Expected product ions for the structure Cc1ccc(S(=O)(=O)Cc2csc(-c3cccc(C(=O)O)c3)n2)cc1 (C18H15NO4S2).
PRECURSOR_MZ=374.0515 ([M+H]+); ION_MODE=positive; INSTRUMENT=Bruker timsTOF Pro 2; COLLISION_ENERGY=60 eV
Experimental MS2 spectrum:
tall (over 30%) at m/z 148.040.
medium (5 to 30%) at m/z 70.996, 91.055, 102.035, 104.050, 111.027, 139.022, 218.028, 219.036.
short (up to 5%) at m/z 77.040, 103.055, 130.030, 174.037.
Ion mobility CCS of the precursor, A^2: 188.6
